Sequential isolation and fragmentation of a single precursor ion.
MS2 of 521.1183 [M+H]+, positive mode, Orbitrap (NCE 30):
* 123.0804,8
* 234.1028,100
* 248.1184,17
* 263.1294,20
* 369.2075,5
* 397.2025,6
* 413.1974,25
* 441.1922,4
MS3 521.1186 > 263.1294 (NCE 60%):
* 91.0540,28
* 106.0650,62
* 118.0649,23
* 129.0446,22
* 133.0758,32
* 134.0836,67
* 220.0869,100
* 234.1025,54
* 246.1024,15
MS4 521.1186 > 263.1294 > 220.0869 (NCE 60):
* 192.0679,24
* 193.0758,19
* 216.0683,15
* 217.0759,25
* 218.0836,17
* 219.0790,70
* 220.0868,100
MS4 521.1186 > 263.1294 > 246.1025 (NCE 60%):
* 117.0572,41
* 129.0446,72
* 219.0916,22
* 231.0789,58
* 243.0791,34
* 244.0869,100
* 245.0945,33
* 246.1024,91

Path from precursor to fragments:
C26H26BrN4O3+ -(C10H11BrO3)-> C16H15N4+ -(C2H5N)-> C14H10N3+
C26H26BrN4O3+ -(C10H11BrO3)-> C16H15N4+ -(H3N)-> C16H12N3+
1. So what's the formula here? C26H25BrN4O3
2. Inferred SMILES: O=C(O)C(Cc1ccc(Nc2nccc3ccncc23)cc1)NC1=C(Br)C(=O)C12CCCCC2
3. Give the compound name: Zaurategrast
